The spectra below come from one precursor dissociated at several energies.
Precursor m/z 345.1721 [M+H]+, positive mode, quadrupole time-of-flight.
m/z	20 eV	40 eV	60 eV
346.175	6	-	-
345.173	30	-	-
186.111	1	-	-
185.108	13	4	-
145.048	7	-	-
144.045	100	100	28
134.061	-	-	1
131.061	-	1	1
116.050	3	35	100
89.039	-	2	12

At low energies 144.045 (C9H6NO+) dominates the spectrum; 116.050 (C8H6N+) does so at high energies.
fragments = 185.108 C12H13N2+, 144.045 C9H6NO+, 116.050 C8H6N+, 89.039 C7H5+
formula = C21H20N4O
smiles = N#Cc1ccc(N2CCC(NC(=O)c3cccc4cc[nH]c34)CC2)cc1
name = N-[1-(4-cyanophenyl)piperidin-4-yl]-1H-indole-7-carboxamide
